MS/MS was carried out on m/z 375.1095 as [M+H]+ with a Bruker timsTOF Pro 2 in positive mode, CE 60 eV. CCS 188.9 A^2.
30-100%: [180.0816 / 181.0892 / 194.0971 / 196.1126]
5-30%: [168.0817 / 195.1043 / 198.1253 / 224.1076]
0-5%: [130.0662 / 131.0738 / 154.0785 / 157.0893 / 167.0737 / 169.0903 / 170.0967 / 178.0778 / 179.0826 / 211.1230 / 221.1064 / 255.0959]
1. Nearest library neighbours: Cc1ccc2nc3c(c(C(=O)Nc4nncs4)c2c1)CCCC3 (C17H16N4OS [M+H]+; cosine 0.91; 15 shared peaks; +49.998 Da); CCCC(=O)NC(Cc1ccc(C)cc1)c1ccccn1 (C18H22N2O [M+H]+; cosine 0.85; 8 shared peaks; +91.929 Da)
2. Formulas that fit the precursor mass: C18H16F2N4OS (+2.5 ppm), C18H19FN4S2 (-3.5 ppm), C12H18N6O6S (+3.7 ppm), C25H14N2O2 (-8.8 ppm); 139 CHNOPSFCl formulas within 10 ppm
3. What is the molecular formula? C18H16F2N4OS
4. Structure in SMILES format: Cc1ccc2nc3c(c(C(=O)Nc4nnc(C(F)F)s4)c2c1)CCCC3
5. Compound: N-[5-(difluoromethyl)-1,3,4-thiadiazol-2-yl]-7-methyl-1,2,3,4-tetrahydroacridine-9-carboxamide
